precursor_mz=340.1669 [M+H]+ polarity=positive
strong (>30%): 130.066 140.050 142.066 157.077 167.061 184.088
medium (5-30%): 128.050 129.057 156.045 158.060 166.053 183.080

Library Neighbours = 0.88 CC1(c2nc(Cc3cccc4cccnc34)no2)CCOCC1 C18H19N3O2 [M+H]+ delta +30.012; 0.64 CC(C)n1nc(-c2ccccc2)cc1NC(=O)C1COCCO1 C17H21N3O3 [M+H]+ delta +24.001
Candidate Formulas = C13H23F2N3O5 (-2.8 ppm), C19H21N3O3 (+3.9 ppm), C17H23F2N3S (+4.6 ppm), C7H21F4N9S (+5.7 ppm), C13H26FN3O4S (-9.4 ppm); 42 CHNOPSFCl formulas within 10 ppm
Formula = C19H21N3O3
Groups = ester; benzene ring; pyridine
Name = tert-butyl 3-{3-[(quinolin-8-yl)methyl]-1,2,4-oxadiazol-5-yl}propanoate
Smiles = CC(C)(C)OC(=O)CCc1nc(Cc2cccc3cccnc23)no1
Instrument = Bruker timsTOF Pro 2
Collision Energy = 60 eV
Ccs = 176.9
